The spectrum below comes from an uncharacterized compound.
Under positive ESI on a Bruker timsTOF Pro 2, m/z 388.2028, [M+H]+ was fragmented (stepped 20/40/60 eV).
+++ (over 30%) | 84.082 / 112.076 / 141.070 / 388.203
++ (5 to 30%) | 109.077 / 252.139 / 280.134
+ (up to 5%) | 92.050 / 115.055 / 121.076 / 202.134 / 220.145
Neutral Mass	387.1947
Precursor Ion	C24H26N3O2+
Fragments	280.134 C18H18NO2+; 141.070 C11H9+; 112.076 C6H10NO+; 109.077 C6H9N2+; 84.082 C5H10N+
Diagnostic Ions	84.082 = tetrahydropyridinium (piperidine type)
Formula	C24H25N3O2
Rdbe	14
Groups	amide, benzene ring, pyridine, piperidine
Name	N-(6-methylpyridin-2-yl)-1-[2-(naphthalen-1-yl)acetyl]piperidine-3-carboxamide
Smiles	Cc1cccc(NC(=O)C2CCCN(C(=O)Cc3cccc4ccccc34)C2)n1
